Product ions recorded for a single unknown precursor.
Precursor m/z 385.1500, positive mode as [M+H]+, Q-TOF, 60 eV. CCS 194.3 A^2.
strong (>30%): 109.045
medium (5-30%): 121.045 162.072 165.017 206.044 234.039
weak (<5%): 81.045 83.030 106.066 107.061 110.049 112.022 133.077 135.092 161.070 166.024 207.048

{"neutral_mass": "384.1420", "fragments": "234.039 C12H9FNOS+; 206.044 C11H9FNS+; 109.045 C7H6F+", "diagnostic_ions": "109.045 = fluorobenzyl", "formula": "C20H21FN4OS", "groups": "amide; benzene ring; piperidine; pyrazole; thiazole; aryl fluoride", "smiles": "Cc1nc(Cc2ccc(F)cc2)sc1C(=O)N1CCCC(c2ccn[nH]2)C1"}
